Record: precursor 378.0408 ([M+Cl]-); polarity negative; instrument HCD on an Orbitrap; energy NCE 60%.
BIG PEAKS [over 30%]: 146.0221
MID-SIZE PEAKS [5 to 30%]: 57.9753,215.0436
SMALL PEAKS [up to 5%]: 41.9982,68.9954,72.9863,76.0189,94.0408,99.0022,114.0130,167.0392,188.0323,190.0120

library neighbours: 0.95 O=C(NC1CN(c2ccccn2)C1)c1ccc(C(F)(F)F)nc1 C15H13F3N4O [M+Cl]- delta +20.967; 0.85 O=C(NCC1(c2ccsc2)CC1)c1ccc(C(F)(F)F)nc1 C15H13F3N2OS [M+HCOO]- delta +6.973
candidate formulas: C13H12F3N5OS (-0.2 ppm), C9H17F4NO6S (+0.4 ppm), C12H23Cl2N3S2 (+1.0 ppm), C12H16F3NO5S (+3.7 ppm), C14H13F3N3O2P (+4.8 ppm); 46 CHNOPSFCl formulas within 5 ppm
formula: C13H12F3N5OS
fragments: 215.0436 C9H6F3N2O-, 146.0221 C6H3F3N-, 114.0130 C3H4N3S-, 68.9954 CF3-, 41.9982 CNO-
diagnostic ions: 41.9982 = cyanate
groups: amide, pyridine, trifluoromethyl
smiles: Cc1nnc(N2CC(NC(=O)c3ccc(C(F)(F)F)nc3)C2)s1
